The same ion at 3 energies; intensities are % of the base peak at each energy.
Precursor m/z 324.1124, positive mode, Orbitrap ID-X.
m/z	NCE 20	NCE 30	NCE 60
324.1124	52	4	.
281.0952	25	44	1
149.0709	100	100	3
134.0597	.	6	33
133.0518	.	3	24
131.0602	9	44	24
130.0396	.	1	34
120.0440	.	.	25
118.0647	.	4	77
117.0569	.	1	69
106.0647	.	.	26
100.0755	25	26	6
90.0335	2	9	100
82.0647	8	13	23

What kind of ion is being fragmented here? [M+H]+. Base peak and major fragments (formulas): 130.0396 C7H4N3+; 100.0755 C5H10NO+; 82.0647 C5H8N+. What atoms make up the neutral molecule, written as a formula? C13H17N5O3S. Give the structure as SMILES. Cn1nnnc1-c1cccc(S(=O)(=O)N2CCC(CO)C2)c1.
